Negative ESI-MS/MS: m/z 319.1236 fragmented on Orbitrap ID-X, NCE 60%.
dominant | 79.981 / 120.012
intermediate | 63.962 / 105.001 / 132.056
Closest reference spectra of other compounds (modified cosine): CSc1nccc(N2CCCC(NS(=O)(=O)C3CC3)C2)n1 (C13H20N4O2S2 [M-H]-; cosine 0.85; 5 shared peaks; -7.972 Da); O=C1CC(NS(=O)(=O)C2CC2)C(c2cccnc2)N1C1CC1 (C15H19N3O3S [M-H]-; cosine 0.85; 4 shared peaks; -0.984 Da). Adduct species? [M-H]-. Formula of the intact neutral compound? C15H20N4O2S. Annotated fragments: 105.001 C3H5O2S-, 79.981 H2NO2S-, 63.962 O2S-. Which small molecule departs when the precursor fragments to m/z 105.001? C12H14N4. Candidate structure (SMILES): Cc1ccc(C#N)c(N2CCCC(NS(=O)(=O)C3CC3)C2)n1.
